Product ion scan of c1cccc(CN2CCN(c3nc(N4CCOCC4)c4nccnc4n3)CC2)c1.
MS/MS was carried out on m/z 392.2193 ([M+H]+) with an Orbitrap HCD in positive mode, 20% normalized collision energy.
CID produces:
strong (>30%): 392.2192
medium (5-30%): 259.1300
